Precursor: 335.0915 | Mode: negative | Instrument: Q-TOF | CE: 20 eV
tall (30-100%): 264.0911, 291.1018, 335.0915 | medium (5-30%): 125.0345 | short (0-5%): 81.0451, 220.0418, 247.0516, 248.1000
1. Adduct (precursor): [M-H]-
2. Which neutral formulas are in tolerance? C15H17ClN4O3 (-0.4 ppm), C10H18Cl2N8O (+2.1 ppm), C9H18ClN8O2P (+2.6 ppm), C12H23ClF2O4S (+4.2 ppm); 92 CHNOPSFCl formulas within 10 ppm
3. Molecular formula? C15H17ClN4O3
4. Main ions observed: 291.1018 C14H16ClN4O-, 125.0345 C5H5N2O2-
5. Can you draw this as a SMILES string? CN(C)Cc1ccc(NC(=O)c2cc(C(=O)O)nn2C)cc1Cl
